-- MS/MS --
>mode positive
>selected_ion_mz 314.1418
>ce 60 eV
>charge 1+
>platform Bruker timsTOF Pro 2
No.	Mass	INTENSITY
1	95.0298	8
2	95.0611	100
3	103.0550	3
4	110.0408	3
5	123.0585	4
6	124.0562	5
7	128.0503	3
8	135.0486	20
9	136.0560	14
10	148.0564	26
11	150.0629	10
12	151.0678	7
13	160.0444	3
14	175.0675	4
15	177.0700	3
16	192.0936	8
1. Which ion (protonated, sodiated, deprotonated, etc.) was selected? [M+H]+
2. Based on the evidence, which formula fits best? C16H16FN5O
3. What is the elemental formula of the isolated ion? C16H17FN5O+
4. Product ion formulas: 192.0936 C10H11FN3+; 175.0675 C10H8FN2+; 95.0298 C6H4F+
5. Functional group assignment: amide; benzene ring; pyrazole; aryl fluoride
6. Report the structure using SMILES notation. Cc1cc(CC(=O)Nc2cc(C)n(-c3cccc(F)c3)n2)n[nH]1
